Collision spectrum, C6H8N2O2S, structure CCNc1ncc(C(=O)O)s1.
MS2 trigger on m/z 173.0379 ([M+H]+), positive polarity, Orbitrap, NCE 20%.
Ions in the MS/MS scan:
+, ≤ 5 %: 101.0165 | ++, 5–30 %: 145.0065 | +++, > 30 %: 173.0379
